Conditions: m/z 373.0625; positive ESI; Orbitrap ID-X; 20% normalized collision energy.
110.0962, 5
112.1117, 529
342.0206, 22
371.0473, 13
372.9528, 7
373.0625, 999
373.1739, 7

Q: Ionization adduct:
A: [M+H]+
Q: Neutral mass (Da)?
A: 372.0559
Q: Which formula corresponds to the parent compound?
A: C12H17IN6
Q: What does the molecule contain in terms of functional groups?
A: tertiary amine, piperidine, pyrazole, pyrimidine
Q: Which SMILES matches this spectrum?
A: CN1CCC(Cn2nc(I)c3c(N)ncnc32)CC1
